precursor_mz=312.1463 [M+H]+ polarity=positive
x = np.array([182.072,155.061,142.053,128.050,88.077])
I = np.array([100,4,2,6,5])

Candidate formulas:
C11H20F3N5S (-0.4 ppm), C16H17N5O2 (+2.6 ppm), C12H23ClFN3O3 (-7.0 ppm), C10H22ClN5O4 (+9.6 ppm); 28 CHNOPSFCl formulas within 10 ppm
Suggest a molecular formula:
C16H17N5O2
Report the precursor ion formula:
C16H18N5O2+
Major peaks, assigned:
182.072 C11H8N3+; 155.061 C10H7N2+; 128.050 C9H6N+; 88.077 C4H10NO+
Proposed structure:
N#Cc1cccc(-c2c[nH]c(CNC(=O)N3CCOCC3)n2)c1
MS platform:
Bruker timsTOF Pro 2
Which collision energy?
40 eV
CCS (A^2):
183.9
